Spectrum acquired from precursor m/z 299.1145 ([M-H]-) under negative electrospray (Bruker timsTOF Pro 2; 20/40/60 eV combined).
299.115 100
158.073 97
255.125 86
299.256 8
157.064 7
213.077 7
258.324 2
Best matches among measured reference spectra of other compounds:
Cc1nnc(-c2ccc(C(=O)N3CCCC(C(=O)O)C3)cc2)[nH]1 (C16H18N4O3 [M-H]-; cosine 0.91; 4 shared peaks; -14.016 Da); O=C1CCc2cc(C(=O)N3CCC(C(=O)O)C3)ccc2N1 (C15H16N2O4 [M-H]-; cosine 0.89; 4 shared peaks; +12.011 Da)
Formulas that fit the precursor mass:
C13H18F2N4S (-0.8 ppm), C15H16N4O3 (-1.5 ppm), C9H21ClN4O5 (+5.8 ppm); 36 CHNOPSFCl formulas within 10 ppm
Formula:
C15H16N4O3
Determine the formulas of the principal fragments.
255.125 C14H15N4O-, 213.077 C11H9N4O-, 158.073 C9H8N3-, 157.064 C11H9O-
Name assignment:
1-[4-(5-methyl-4H-1,2,4-triazol-3-yl)benzoyl]pyrrolidine-3-carboxylic acid
Output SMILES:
Cc1nnc(-c2ccc(C(=O)N3CCC(C(=O)O)C3)cc2)[nH]1
